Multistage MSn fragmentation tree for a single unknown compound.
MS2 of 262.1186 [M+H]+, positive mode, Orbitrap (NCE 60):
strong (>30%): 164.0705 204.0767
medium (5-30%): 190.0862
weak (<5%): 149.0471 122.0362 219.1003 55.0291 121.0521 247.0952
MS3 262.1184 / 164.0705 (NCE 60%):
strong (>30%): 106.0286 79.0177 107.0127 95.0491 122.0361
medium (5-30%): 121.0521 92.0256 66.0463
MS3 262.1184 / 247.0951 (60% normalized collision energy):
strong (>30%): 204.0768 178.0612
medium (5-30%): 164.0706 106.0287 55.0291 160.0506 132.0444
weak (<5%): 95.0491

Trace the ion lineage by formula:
C13H16N3O3+, minus CH3 gives C12H13N3O3+
{"formula": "C13H15N3O3", "smiles": "COc1cc(OC)cc(-c2nnc3n2CCOC3)c1"}
